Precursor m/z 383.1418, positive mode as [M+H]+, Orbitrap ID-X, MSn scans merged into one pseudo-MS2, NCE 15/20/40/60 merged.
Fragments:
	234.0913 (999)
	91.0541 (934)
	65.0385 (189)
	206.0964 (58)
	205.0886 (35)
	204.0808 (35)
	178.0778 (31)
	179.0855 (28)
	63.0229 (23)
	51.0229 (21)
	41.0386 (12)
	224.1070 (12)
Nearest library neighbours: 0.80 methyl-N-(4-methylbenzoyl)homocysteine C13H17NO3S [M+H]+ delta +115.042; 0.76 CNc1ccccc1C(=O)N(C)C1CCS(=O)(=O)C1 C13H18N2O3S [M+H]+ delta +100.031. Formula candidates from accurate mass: C8H25Cl2FN10S (-0.1 ppm), C22H15FN6 (+0.8 ppm), C21H22N2O3S (-1.5 ppm), C12H22N4O10 (+2.4 ppm); 63 CHNOPSFCl formulas within 5 ppm. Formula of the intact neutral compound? C21H22N2O3S. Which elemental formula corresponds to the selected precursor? C21H23N2O3S+. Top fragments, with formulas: 234.0913 C16H12NO+; 206.0964 C15H12N+; 91.0541 C7H7+. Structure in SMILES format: CSCCC(NC(=O)c1ccc2ccn(Cc3ccccc3)c2c1)C(=O)O.
